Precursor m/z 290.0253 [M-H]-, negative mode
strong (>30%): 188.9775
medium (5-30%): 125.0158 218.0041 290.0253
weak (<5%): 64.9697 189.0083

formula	C11H14ClNO4S
precursor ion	C11H13ClNO4S-
fragments	218.0041 C8H9ClNO2S-; 188.9775 C7H6ClO2S-; 125.0158 C7H6Cl-
smiles	Cc1ccc(Cl)cc1S(=O)(=O)N(C)C(C)C(=O)O
instrument	Orbitrap ID-X
collision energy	20% (normalized)
